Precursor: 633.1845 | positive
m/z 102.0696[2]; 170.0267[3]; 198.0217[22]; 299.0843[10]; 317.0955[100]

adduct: [2M+H]+
neutral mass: 316.0893
formula: C13H17FN2O4S
fragments: 170.0267 C7H8NO2S+
rdbe: 6
groups: amide; alcohol; sulfonamide; benzene ring; pyrrolidine
smiles: CNS(=O)(=O)c1cccc(C(=O)N2CC(F)CC2CO)c1
name: 3-[(2S,4S)-4-fluoro-2-(hydroxymethyl)pyrrolidine-1-carbonyl]-N-methylbenzene-1-sulfonamide
instrument: Bruker timsTOF Pro 2
collision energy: stepped 20/40/60 eV
ccs: 227.8
